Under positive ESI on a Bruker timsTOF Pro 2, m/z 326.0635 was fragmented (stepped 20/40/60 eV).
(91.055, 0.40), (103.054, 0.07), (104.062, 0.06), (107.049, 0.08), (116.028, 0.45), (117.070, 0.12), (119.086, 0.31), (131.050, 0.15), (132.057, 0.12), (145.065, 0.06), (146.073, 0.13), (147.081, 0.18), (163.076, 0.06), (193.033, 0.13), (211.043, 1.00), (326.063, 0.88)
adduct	[M+H]+
formula	C13H15N3O3S2
fragments	211.043 C10H11O3S+, 116.028 C3H6N3S+, 91.055 C7H7+
smiles	Cc1nnc(NS(=O)(=O)c2cccc3c2OC(C)(C)C3)s1
